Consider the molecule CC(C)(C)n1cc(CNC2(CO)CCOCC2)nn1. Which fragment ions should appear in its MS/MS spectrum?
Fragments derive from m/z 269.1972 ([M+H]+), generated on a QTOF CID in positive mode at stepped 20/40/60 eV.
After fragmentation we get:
Large, >30%:
99.0670 [C3H7N4+],155.1299 [C7H15N4+],269.1980 [C13H25N4O2+]
Medium, 5-30%:
213.1354 [C9H17N4O2+],110.0968 [C7H12N+],82.0408 [C3H4N3+],138.1032 [C7H12N3+],97.0654 [C6H9O+],95.0735 [C6H9N+]
Small, <5%:
94.0657 [C6H8N+],108.0812 [C7H10N+],82.0659 [C5H8N+],79.0552 [C6H7+],77.0394 [C6H5+]
